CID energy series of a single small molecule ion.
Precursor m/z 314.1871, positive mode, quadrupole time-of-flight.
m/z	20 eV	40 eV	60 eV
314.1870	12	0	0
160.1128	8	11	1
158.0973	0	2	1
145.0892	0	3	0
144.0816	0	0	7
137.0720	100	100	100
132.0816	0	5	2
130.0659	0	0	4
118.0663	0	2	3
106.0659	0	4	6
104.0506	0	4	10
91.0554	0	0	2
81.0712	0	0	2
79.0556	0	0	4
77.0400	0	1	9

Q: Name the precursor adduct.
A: [M+H]+
Q: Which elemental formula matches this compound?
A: C18H23N3O2
Q: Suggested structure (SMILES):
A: Cc1nn(C)c(C)c1C(=O)OCC1CCN(c2ccccc2)C1
